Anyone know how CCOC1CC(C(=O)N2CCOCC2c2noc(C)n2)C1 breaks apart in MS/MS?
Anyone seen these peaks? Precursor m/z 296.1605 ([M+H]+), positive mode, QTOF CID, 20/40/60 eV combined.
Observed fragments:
+++ over 30%:
170.0933 [C7H12N3O2+], 99.0448 [C5H7O2+], 86.0604 [C4H8NO+], 250.1188 [C12H16N3O3+], 296.1612 [C14H22N3O4+]
++ 5 to 30%:
127.0767 [C7H11O2+], 208.1082 [C10H14N3O2+], 81.0340 [C5H5O+], 139.0509 [C6H7N2O2+], 85.0652 [C5H9O+], 71.0497 [C4H7O+], 70.0290 [C3H4NO+]
Ion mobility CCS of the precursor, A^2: 167.1
